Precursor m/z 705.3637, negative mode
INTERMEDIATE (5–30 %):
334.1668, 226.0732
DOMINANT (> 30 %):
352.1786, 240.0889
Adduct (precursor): [2M-H]-. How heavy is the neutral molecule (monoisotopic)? 353.1852. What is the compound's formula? C19H23N5O2. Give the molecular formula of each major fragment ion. 352.1786 C19H22N5O2-, 334.1668 C19H20N5O-, 240.0889 C12H10N5O-, 226.0732 C11H8N5O-. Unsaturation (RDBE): 11. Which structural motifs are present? alcohol, benzene ring, pyrazole, pyrimidine. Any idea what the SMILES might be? O=c1[nH]c(NCC(O)C2CCCCC2)nc2c1cnn2-c1ccccc1. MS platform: Bruker timsTOF Pro 2. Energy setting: 60 eV. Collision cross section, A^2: 272.4.
